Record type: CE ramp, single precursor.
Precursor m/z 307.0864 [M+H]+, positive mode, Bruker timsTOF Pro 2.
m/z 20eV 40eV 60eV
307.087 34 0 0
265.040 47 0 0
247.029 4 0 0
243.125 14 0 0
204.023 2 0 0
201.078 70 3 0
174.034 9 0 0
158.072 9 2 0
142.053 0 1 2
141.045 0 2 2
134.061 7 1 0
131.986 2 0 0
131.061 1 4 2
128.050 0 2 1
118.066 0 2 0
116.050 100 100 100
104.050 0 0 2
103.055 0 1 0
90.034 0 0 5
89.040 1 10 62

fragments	265.040 C10H9N4O3S+, 116.050 C8H6N+, 89.040 C7H5+
formula	C13H14N4O3S
smiles	c1(C#N)ccccc1CS(=O)(=O)c1nnc(O)n1CCC
name	2-{[(5-hydroxy-4-propyl-4H-1,2,4-triazol-3-yl)sulfonyl]methyl}benzonitrile
